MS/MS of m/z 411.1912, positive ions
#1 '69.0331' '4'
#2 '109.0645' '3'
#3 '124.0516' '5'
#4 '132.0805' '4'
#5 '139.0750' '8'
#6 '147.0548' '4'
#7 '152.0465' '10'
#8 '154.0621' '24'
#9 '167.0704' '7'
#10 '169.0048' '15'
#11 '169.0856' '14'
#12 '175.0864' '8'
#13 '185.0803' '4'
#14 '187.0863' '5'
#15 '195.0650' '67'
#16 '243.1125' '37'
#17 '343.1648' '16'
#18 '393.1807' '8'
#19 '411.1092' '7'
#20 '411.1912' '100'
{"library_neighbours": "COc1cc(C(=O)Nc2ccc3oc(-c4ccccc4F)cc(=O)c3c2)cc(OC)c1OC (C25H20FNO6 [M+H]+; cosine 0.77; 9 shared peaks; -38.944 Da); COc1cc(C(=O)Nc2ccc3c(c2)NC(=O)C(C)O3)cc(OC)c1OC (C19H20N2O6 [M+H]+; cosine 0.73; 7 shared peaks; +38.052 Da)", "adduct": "[M+H]+", "neutral_mass": "410.1842", "formula": "C23H26N2O5", "fragments": "393.1807 C23H25N2O4+; 343.1648 C19H23N2O4+; 243.1125 C14H15N2O2+; 195.0650 C10H11O4+; 169.0856 C9H13O3+; 154.0621 C8H10O3+; 152.0465 C8H8O3+; 139.0750 C8H11O2+", "smiles": "COc1cc(C(=O)Nc2ccc3c(c2)N(C(=O)C2CC2)CCC3)cc(OC)c1OC", "instrument": "Orbitrap ID-X", "collision_energy": "stepped or merged NCE 20/30/60"}
